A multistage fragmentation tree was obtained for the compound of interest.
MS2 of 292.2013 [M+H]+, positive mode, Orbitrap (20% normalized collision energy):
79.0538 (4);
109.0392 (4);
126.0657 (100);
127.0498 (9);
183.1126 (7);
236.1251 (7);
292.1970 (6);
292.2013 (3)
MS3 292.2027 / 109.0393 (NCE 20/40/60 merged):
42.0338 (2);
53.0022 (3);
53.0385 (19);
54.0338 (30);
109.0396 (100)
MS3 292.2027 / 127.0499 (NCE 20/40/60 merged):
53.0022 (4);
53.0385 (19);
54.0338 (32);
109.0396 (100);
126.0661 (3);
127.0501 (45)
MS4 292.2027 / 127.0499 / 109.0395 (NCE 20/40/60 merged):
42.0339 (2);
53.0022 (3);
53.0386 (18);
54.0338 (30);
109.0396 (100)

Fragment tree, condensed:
C16H26N3O2+, minus C11H21NO gives C5H5N2O+
Formula	C16H25N3O2
Smiles	CCC(CC)n1nc(C)cc1C(=O)NC1C=CC(CO)C1
